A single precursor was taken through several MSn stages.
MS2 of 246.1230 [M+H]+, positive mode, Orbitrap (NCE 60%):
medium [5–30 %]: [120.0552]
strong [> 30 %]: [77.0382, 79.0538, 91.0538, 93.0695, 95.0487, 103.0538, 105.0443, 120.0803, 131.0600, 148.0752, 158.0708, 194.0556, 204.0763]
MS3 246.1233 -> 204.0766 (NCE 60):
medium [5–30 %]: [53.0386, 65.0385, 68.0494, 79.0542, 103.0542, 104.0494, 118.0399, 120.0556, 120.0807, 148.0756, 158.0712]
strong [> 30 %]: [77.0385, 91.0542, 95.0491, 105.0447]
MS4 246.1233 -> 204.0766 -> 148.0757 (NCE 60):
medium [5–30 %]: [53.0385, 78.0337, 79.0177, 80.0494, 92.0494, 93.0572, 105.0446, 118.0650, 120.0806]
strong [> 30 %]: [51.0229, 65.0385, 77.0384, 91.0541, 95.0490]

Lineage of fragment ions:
C13H16N3O2+ -(C3H6)-> C10H10N3O2+ -(CN2O)-> C9H10NO+
1. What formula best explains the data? C13H15N3O2
2. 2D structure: CC(C)n1ncc2c(C(=O)O)cc(C3CC3)nc21
